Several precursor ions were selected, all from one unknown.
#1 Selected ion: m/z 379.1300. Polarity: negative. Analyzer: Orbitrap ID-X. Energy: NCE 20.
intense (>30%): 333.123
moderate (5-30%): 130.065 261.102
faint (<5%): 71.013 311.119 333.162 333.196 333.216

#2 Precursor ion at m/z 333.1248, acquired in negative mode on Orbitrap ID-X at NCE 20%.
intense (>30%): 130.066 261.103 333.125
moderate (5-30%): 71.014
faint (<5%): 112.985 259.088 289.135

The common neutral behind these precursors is 334.1318 from 379.1300 as [M+HCOO]-, 334.1321 from 333.1248 as [M-H]-.
formula	C20H18N2O3
fragments	from the [M+HCOO]- precursor, 333.123 C20H17N2O3-, 261.102 C17H13N2O-
smiles	Cc1[nH]c2ccccc2c1C1c2ccccc2C(=O)N1CCC(=O)O
